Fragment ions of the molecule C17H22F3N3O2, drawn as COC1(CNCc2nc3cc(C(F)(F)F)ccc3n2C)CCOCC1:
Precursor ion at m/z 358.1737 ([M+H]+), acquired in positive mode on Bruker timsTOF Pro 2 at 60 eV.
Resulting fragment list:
No.	peak_mz	rel_int %	annotation
1	82.065	5	C5H8N+
2	96.081	5	C6H10N+
3	140.031	9
4	143.061	4
5	144.068	5	C9H8N2+
6	145.027	5
7	160.038	14
8	166.047	7	C9H6F2N+
9	171.029	8
10	172.036	5
11	181.058	7
12	185.045	4
13	186.050	4
14	187.048	5	C8H6F3N2+
15	193.058	12	C10H7F2N2+
16	196.038	4	C10H5F3N+
17	197.034	7
18	199.049	4	C9H6F3N2+
19	201.064	38	C9H8F3N2+
20	213.064	100	C10H8F3N2+
CCS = 181.7
